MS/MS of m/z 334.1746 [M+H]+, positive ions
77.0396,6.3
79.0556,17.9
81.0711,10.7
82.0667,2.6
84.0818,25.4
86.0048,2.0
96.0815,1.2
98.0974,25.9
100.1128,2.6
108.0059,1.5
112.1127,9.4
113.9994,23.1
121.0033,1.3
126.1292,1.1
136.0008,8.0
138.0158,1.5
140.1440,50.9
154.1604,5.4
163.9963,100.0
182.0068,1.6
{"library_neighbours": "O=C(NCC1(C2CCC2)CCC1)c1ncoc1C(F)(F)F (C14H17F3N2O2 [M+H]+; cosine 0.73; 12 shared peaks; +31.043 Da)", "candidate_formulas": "C10H20FN9O3 (0.0 ppm), C15H22F3N3O2 (+2.7 ppm), C18H19N7 (-8.6 ppm); 33 CHNOPSFCl formulas within 10 ppm", "formula": "C15H22F3N3O2", "smiles": "CCCCN1CCCCC1CNC(=O)c1ncoc1C(F)(F)F", "name": "N-[(1-butylpiperidin-2-yl)methyl]-5-(trifluoromethyl)-1,3-oxazole-4-carboxamide", "instrument": "Bruker timsTOF Pro 2", "collision_energy": "60 eV", "ccs": "172.8"}
